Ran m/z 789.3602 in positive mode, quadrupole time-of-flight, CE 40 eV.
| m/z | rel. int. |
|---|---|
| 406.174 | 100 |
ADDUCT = [2M+Na]+
FORMULA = C21H25N3O4
RDBE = 11
